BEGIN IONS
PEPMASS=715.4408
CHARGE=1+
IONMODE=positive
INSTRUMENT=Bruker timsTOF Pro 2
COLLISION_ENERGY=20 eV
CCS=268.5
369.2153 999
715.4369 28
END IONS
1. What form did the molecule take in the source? [2M+Na]+
2. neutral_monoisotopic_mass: 346.2256
3. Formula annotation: C20H30N2O3
4. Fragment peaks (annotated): 369.2153 C20H30N2NaO3+
5. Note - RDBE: 7
